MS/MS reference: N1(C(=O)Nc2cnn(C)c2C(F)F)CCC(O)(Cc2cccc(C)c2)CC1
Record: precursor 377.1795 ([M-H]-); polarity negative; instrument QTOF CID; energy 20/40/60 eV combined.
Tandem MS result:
mz: 105.071 122.036 124.051 126.047 146.053 149.046 201.059 252.104 271.102 309.172 337.168 377.180
I(rel): 7 3 8 5 3 4 5 6 54 4 22 100
ion: [C8H9-] [C5H4N3O-] [C5H6N3O-] [C5H5FN3-] [C5H6F2N3-] [C6H5N4O-] [C7H7F2N4O-] - [C11H13F2N4O2-] [C18H21N4O-] [C19H21N4O2-] [C19H23F2N4O2-]
CCS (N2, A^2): 196.7
